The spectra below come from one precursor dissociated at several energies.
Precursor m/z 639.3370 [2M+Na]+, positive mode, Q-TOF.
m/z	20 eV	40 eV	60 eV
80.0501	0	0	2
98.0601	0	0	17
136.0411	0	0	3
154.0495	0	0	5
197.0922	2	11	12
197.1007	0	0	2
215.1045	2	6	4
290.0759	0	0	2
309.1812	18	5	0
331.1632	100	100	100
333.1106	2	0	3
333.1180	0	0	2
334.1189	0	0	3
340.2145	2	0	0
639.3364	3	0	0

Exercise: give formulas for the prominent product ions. 331.1632 C16H24N2NaO4+, 197.0922 C9H13N2O3+, 98.0601 C5H8NO+. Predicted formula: C16H24N2O4. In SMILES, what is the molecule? O=C1CCC(=O)N1CCC(=O)N1CCOCC12CCCCC2.
